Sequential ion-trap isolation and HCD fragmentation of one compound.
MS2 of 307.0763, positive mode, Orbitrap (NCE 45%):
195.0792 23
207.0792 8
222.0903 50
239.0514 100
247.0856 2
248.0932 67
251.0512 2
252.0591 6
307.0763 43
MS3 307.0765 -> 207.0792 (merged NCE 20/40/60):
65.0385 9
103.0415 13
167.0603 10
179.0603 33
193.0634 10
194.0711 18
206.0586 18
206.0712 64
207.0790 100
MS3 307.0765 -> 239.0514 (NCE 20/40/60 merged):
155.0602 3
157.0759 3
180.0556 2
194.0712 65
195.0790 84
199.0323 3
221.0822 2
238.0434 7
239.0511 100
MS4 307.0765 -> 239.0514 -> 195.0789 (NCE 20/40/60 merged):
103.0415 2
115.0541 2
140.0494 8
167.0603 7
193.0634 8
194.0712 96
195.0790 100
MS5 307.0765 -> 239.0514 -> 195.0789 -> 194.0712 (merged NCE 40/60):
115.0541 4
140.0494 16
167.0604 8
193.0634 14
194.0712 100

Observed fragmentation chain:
C15H11N6S+ -(C2H2N3S)-> C13H9N3+
C15H11N6S+ -(C2H2N3)-> C13H9N3S+ -(CS)-> C12H9N3+ -(H)-> C12H8N3+
How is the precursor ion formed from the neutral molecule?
[M+H]+
State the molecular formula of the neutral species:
C15H10N6S
Elucidated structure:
Cc1cc(Sc2ncn[nH]2)n2c(nc3ccccc32)c1C#N
